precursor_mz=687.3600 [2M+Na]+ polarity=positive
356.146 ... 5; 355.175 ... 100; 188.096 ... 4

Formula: C17H24N4O3
Instrument: Bruker timsTOF Pro 2
Collision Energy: 60 eV
Ccs: 264.4
